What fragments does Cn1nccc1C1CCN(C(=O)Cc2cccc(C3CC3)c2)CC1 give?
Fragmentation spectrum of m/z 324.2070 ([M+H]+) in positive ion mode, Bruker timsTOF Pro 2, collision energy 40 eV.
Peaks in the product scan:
SHORT, 0-5%: [83.0615 [C4H7N2+], 109.0767 [C6H9N2+], 115.0552 [C9H7+]]
MEDIUM, 5-30%: [91.0551 [C7H7+], 116.0629 [C9H8+], 129.0707 [C10H9+]]
TALL, 30-100%: [84.0817 [C5H10N+], 131.0863 [C10H11+], 166.1349 [C9H16N3+]]
